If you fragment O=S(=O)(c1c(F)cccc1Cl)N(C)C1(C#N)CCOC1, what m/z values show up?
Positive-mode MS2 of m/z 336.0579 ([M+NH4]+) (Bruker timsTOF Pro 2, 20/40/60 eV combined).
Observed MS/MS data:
ProductMz	norm. int.	Ion
72.045	7
98.061	46	C5H8NO+
100.076	40	C5H10NO+
116.991	6
128.991	10	C6H3ClF+
292.021	100	C11H12ClFNO3S+
313.998	6
CCS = 170.6
